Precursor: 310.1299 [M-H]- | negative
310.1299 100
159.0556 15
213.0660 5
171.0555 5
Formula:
C16H17N5O2
Formula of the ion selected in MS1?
C16H16N5O2-
Main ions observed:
213.0660 C12H9N2O2-, 159.0556 C9H7N2O-
Connectivity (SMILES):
Cn1cc(NC(=O)CCCc2nc(=O)c3ccccc3[nH]2)cn1
Which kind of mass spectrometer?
Orbitrap ID-X
Collision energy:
NCE 20%
